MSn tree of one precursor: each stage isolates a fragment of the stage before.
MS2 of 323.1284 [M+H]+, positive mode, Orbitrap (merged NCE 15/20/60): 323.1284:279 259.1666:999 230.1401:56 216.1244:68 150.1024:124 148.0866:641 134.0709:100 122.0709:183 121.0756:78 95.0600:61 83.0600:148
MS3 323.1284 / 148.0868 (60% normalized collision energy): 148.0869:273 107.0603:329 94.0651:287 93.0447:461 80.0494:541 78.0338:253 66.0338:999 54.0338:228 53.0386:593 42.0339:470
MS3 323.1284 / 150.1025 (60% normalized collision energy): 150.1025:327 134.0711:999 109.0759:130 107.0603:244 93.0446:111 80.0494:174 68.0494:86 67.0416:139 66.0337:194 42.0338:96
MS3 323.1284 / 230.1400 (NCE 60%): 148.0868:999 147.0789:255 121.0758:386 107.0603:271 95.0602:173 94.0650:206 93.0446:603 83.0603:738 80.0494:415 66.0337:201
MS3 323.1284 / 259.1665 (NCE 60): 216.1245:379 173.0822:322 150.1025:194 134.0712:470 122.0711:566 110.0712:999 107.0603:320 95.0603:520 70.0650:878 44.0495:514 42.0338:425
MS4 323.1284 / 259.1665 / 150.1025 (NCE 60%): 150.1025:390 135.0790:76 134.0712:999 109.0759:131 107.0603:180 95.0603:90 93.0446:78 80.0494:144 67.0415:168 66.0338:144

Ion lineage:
C13H19N6O2S+, minus C5H9N3O2S gives C8H10N3+
C13H19N6O2S+, minus C5H7N3O2S gives C8H12N3+
Formula	C13H18N6O2S
Smiles	Cc1ccc(N2CC(N(C)S(=O)(=O)c3nccn3C)C2)nn1
